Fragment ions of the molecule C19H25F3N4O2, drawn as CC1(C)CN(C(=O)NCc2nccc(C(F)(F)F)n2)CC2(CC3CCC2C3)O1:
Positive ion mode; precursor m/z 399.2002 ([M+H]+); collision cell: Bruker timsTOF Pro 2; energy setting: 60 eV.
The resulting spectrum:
strong (>30%): 79.0553 107.0865 161.0329 [C6H4F3N2+] 178.1603
medium (5-30%): 77.0397 81.0708 [C6H9+] 91.0552 94.0658 105.0707 125.0970 [C8H13O+] 134.0221 148.1127 150.1285 176.1445 178.0595 [C6H7F3N3+] 204.0389 [C7H5F3N3O+]
